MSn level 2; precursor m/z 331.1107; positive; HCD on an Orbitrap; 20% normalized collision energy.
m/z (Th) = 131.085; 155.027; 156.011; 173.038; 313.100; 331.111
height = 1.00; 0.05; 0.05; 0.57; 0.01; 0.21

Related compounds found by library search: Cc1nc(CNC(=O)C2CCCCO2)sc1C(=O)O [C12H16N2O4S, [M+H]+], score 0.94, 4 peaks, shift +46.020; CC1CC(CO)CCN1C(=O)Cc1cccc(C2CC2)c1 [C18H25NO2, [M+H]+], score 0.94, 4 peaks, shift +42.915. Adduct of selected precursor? [M+H]+. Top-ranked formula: C17H18N2O3S. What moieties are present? carboxylic acid, amide, benzene ring, thiazole. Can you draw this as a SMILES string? Cc1nc(CNC(=O)C2CCCc3ccccc32)sc1C(=O)O.
